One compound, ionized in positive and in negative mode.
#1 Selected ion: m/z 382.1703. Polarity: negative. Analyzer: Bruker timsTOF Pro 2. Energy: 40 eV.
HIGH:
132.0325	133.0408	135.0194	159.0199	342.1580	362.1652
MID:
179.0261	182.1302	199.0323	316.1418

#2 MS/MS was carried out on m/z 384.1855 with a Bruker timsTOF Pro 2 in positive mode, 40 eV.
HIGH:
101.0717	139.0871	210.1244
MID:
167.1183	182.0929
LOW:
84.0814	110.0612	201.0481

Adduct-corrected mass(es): 383.1776 from 382.1703 as [M-H]-, 383.1782 from 384.1855 as [M+H]+.
FORMULA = C17H23F2N5O3
FRAGMENTS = from the [M+H]+ precursor, 182.0929 C8H12N3O2+; 167.1183 C9H15N2O+; 139.0871 C7H11N2O+; 101.0717 C4H9N2O+
SMILES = O=C(Nc1cccnc1OCC(F)F)N1CCC(N2CCCNC2=O)CC1
